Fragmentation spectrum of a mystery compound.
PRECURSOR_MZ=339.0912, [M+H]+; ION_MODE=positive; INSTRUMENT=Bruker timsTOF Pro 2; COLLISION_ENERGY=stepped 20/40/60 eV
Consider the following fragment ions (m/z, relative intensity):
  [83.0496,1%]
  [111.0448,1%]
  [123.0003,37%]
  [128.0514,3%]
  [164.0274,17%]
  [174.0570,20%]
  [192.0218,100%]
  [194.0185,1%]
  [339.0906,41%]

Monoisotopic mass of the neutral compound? 338.0833
What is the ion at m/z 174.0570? C7H9FNO3+
Empirical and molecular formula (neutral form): C16H16ClFN2O3
Annotation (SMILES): Cn1c(C(=O)N2CCC(C(F)C(=O)O)C2)c(Cl)c2ccccc21
